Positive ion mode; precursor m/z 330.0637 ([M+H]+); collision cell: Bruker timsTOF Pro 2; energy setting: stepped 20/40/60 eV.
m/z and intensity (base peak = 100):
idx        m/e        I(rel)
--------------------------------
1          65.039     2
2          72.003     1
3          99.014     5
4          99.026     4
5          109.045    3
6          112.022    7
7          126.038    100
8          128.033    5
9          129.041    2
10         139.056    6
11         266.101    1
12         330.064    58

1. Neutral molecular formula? C14H16FNO3S2
2. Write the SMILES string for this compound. c1(C)ncsc1CCS(=O)(=O)Cc1cc(F)ccc1OC
